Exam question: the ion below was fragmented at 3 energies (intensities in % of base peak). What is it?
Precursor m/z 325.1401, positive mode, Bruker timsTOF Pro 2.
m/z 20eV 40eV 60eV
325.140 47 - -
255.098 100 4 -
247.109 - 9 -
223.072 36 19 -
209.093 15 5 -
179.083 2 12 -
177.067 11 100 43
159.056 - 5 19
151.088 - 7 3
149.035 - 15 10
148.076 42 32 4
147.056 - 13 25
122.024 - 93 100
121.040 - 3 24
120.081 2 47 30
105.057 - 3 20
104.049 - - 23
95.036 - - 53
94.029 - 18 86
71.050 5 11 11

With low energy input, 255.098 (C11H15N2O5+) is the prominent product ion; with high energy input, 122.024 (C6H4NO2+) is.
ADDUCT: [M+H]+
FORMULA: C15H20N2O6
SMILES: COCCC(NC(=O)c1ccnc(OC2CCOC2)c1)C(=O)O
